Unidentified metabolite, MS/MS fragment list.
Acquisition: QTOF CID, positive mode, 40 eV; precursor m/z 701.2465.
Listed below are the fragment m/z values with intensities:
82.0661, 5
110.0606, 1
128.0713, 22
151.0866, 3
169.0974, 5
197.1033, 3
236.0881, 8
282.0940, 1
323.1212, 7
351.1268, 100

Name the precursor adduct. [2M+H]+
Neutral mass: 350.1190
Ion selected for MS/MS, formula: C32H33F4N8O6+
Assigned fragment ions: 351.1268 C16H17F2N4O3+; 236.0881 C13H12F2NO+; 197.1033 C8H13N4O2+; 128.0713 C6H10NO2+; 82.0661 C5H8N+
Which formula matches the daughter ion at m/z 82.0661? C5H8N+
Top-ranked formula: C16H16F2N4O3
Compute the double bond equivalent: 10
Substructure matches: carboxylic acid; amide; benzene ring; aryl fluoride
Report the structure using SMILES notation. O=C(Cc1cccc(F)c1F)NC1CC(C(=O)O)CC1n1ccnn1
